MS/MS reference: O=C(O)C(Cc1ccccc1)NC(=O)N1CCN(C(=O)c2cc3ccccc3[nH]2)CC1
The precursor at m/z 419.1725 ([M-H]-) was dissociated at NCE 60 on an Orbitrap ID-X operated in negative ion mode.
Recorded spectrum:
41.9979:100[CNO-] 91.0546:62[C7H7-] 147.0443:58[C9H7O2-] 228.1133:41[C13H14N3O-] 116.0499:38[C8H6N-] 159.0556:8[C9H7N2O-] 118.0655:4[C8H8N-] 173.0715:4[C10H9N2O-]
